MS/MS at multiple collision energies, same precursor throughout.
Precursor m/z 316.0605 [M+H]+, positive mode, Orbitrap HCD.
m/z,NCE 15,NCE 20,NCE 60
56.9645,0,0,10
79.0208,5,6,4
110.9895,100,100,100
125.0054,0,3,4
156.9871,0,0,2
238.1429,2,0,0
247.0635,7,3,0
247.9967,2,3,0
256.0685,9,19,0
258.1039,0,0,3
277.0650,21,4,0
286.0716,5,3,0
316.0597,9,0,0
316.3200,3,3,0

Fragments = 110.9895 C5H3OS+
Formula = C14H12F3NO2S
Smiles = CCOc1ccc(C(F)(F)F)cc1NC(=O)c1cccs1
